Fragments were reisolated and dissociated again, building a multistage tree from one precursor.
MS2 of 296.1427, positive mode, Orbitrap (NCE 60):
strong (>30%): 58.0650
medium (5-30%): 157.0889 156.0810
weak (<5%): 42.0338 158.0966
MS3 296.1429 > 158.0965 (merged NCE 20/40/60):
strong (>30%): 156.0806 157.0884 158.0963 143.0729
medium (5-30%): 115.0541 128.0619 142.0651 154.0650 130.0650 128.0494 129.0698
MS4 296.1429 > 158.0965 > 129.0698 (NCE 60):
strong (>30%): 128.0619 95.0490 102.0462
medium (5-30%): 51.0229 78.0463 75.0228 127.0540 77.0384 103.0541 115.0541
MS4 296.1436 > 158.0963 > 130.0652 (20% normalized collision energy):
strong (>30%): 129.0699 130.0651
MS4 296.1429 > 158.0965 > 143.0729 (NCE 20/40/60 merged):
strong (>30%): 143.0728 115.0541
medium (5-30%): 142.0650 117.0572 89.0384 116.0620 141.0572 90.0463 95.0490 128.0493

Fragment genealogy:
C14H22N3O2S+ -(C3H10N2O2S)-> C11H12N+ -(CH3N)-> C10H9+
C14H22N3O2S+ -(C3H10N2O2S)-> C11H12N+ -(C2H4)-> C9H8N+
C14H22N3O2S+ -(C3H10N2O2S)-> C11H12N+ -(CH3)-> C10H9N+
adduct	[M+H]+
formula	C14H21N3O2S
name	sumatriptan
smiles	CNS(=O)(=O)Cc1ccc2[nH]cc(CCN(C)C)c2c1
